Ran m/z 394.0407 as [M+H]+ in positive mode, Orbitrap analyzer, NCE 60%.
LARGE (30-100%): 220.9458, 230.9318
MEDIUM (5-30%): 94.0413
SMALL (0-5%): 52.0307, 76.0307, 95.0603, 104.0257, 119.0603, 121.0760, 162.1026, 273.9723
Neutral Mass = 393.0338
Precursor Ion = C16H17IN3O+
Formula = C16H16IN3O
Rdbe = 10
Groups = amide, aniline nitrogen, benzene ring, pyridine, piperazine
Smiles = O=C(c1cccc(I)c1)N1CCN(c2ccccn2)CC1
